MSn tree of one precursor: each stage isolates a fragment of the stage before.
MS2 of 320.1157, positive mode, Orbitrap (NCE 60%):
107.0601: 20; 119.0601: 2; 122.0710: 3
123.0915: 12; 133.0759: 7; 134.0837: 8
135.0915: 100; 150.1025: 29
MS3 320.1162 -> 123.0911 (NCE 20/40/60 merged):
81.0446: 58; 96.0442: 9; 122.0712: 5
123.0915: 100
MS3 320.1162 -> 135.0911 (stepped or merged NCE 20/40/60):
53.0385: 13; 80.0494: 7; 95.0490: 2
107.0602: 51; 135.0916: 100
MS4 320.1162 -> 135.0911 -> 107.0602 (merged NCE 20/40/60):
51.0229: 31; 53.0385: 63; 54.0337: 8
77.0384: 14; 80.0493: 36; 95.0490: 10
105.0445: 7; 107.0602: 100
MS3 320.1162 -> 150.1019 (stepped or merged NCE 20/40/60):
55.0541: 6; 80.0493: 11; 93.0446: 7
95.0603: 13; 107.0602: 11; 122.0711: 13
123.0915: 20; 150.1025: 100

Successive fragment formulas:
C16H19ClN3O2+ -(C9H8ClNO2)-> C7H11N2+
C16H19ClN3O2+ -(C8H8ClNO2)-> C8H11N2+ -(C2H4)-> C6H7N2+
C16H19ClN3O2+ -(C8H7ClO2)-> C8H12N3+
adduct: [M+H]+
formula: C16H18ClN3O2
smiles: O=C(COc1ccc(Cl)cc1)NCc1cnn2c1CCCC2
